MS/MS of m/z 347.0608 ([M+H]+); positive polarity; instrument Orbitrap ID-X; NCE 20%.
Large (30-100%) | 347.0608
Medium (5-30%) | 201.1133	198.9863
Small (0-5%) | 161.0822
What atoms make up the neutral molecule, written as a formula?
C14H15BrN6
What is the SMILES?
Cn1c(N2CC(Cn3cc(Br)cn3)C2)nc2cccnc21
